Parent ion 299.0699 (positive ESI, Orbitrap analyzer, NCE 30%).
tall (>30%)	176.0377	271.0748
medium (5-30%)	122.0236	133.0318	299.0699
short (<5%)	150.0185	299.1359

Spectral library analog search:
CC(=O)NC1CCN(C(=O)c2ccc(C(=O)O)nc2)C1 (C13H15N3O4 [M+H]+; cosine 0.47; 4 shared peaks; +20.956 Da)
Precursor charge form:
[M+H]+
Molecular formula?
C12H14N2O5S
Give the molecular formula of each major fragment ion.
271.0748 C11H15N2O4S+, 176.0377 C6H10NO3S+, 133.0318 C5H9O2S+, 122.0236 C6H4NO2+
Detected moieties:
carboxylic acid; amide; sulfone; pyridine
What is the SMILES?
O=C(NC1CCCS(=O)(=O)C1)c1ccc(C(=O)O)nc1
